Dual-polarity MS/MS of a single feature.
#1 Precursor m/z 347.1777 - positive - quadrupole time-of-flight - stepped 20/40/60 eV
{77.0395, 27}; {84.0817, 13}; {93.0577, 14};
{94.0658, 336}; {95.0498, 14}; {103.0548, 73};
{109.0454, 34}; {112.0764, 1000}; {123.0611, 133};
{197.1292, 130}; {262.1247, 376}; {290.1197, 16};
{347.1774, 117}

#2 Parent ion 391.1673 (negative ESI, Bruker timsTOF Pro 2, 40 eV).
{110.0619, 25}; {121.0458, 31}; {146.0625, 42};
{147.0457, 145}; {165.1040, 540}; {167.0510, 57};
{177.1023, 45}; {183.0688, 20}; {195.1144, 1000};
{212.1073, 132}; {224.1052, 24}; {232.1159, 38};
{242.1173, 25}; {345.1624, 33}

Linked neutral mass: 346.1704 from 347.1777 as [M+H]+; 346.1691 from 391.1673 as [M+HCOO]-
{"formula": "C19H23FN2O3", "fragments": "from the [M+HCOO]- precursor, 232.1159 C14H15FNO-; 212.1073 C14H14NO-; 195.1144 C10H15N2O2-; 177.1023 C10H13N2O-; 147.0457 C9H7O2-", "smiles": "O=C(NC1CC1)C1CC2OCCC2N1C(=O)CCc1ccccc1F"}
